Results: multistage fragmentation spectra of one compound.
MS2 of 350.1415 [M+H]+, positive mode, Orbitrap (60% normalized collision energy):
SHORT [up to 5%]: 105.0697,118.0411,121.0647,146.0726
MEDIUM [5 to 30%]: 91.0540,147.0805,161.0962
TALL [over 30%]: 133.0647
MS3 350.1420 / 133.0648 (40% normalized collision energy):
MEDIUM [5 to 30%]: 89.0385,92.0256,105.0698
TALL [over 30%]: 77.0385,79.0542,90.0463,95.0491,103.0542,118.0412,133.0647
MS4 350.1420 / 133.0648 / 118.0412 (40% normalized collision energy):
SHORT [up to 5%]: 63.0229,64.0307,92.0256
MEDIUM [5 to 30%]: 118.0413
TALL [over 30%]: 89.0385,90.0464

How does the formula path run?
C18H24NO4S+, minus C9H15NO3S gives C9H9O+, minus CH3 gives C8H6O+
1. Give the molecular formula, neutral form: C18H23NO4S
2. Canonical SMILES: COc1ccc(C2(C(=O)N3CC4CCS(=O)(=O)C4C3)CCC2)cc1
